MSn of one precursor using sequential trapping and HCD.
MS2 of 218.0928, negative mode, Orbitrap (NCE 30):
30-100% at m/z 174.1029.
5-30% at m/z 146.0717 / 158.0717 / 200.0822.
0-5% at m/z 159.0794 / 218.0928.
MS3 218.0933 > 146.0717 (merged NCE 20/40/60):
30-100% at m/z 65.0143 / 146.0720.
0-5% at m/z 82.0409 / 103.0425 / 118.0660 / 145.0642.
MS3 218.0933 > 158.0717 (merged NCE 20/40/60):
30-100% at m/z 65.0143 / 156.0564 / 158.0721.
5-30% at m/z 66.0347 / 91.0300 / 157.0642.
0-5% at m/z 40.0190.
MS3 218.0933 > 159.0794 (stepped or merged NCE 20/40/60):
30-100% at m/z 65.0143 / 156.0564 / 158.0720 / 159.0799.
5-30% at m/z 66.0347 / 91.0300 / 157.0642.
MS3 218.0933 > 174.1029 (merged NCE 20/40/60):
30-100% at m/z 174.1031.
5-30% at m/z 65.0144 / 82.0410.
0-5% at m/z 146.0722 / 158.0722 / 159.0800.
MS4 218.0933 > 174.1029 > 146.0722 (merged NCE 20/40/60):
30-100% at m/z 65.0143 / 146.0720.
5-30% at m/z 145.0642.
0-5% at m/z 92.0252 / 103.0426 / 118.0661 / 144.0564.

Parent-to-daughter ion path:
C11H12N3O2- -(C3H4O2)-> C8H8N3-
C11H12N3O2- -(C2H4O2)-> C9H8N3-
C11H12N3O2- -(C2H3O2)-> C9H9N3-
C11H12N3O2- -(CO2)-> C10H12N3- -(C2H4)-> C8H8N3-
1. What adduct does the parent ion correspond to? [M-H]-
2. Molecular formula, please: C11H13N3O2
3. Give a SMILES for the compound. Cc1nc2ccnn2c(C)c1CCC(=O)O
